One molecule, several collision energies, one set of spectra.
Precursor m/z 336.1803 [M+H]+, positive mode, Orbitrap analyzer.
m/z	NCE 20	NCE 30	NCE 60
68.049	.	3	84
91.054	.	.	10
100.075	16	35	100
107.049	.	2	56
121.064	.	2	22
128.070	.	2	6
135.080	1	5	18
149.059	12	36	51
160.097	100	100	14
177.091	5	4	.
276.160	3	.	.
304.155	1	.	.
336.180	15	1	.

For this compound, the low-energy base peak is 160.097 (C7H14NO3+) and the high-energy base peak is 100.075 (C5H10NO+).
{"formula": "C18H25NO5", "smiles": "CCOc1ccccc1CCC(=O)N1CC(OC)CC1C(=O)OC"}
